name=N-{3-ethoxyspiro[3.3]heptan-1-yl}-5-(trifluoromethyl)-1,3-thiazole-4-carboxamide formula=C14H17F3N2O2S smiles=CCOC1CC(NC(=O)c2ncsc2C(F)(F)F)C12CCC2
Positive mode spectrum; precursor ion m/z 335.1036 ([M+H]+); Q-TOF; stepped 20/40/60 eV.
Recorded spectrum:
67.054	10	C5H7+
77.039	57	C6H5+
83.086	8	C6H11+
91.055	49	C7H7+
93.070	78	C7H9+
111.081	21	C7H11O+
124.967	11
136.076	7	C8H10NO+
139.113	6	C9H15O+
151.978	44	C4HF3NS+
176.993	8	C5H3F2N2OS+
179.973	100	C5HF3NOS+
181.969	6
197.000	25	C5H4F3N2OS+
208.999	5	C6H4F3N2OS+
251.046	7	C9H10F3N2OS+
271.051	7	C12H10F3N2S+
272.038	5	C12H9F3NOS+
289.062	23	C12H12F3N2OS+
335.104	25	C14H18F3N2O2S+
CCS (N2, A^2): 168.2
